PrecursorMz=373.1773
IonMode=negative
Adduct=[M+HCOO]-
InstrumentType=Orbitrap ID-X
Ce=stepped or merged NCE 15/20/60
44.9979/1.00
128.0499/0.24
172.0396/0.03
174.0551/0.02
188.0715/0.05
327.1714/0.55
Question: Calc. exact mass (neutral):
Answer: 328.1787
Question: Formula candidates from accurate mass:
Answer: C11H26ClFN6O2 (+0.4 ppm), C12H30ClN4O2P (-1.2 ppm), C19H24N2O3 (+1.2 ppm), C16H25FN2O4 (-2.2 ppm), C18H29ClO3 (-4.3 ppm); 19 CHNOPSFCl formulas within 5 ppm
Question: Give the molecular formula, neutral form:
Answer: C19H24N2O3
Question: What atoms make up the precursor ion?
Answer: C20H25N2O5-
Question: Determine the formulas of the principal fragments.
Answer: 327.1714 C19H23N2O3-; 188.0715 C11H10NO2-; 172.0396 C10H6NO2-; 128.0499 C9H6N-; 44.9979 CHO2-
Question: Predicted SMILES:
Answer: COC(=O)c1cn(CC(=O)NC2CCCCCC2)c2ccccc12
Question: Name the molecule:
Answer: 1-Cycloheptylcarbamoylmethyl-1H-indole-3-carboxylic acid methyl ester
